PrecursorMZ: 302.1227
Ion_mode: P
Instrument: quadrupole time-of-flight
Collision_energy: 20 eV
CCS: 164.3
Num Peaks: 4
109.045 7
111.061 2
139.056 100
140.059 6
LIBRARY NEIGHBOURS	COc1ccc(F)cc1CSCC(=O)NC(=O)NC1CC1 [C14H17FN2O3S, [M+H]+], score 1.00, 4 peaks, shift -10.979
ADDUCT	[M+H]+
FORMULA	C14H20FNO3S
RDBE	5
GROUPS	amide, methoxy, benzene ring, aryl fluoride
SMILES	COc1ccc(F)cc1CS(=O)CC(=O)NCC(C)C
